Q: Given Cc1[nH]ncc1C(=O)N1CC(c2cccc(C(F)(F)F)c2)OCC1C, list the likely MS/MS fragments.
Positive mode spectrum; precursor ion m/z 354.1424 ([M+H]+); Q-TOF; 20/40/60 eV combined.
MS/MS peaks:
109.0402, 1.00
141.0516, 0.02
168.0625, 0.04
188.0686, 0.06
226.1038, 0.06
246.1106, 0.13
253.0954, 0.05
334.1365, 0.08
354.1429, 0.32
Ion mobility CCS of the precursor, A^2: 174.7
